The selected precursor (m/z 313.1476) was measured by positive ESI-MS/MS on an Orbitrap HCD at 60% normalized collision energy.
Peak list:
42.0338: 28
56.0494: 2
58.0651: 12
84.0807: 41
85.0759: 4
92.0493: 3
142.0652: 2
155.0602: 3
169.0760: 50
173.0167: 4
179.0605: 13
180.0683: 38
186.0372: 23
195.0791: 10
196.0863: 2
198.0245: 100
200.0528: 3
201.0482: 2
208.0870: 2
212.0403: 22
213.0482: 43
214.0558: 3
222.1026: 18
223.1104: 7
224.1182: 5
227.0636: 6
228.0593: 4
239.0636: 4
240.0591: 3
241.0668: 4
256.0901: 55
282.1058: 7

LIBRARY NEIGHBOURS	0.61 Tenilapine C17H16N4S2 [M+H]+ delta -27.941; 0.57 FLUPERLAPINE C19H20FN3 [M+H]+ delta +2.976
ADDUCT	[M+H]+
FORMULA	C17H20N4S
FRAGMENTS	256.0901 C14H14N3S+; 213.0482 C12H9N2S+; 212.0403 C12H8N2S+; 198.0245 C11H6N2S+; 186.0372 C11H8NS+; 169.0760 C11H9N2+; 84.0807 C5H10N+; 42.0338 C2H4N+
GROUPS	tertiary amine; aniline nitrogen; benzene ring; piperazine; thiophene
SMILES	Cc1cc2c(s1)Nc1ccccc1N=C2N1CCN(C)CC1
NAME	olanzapine
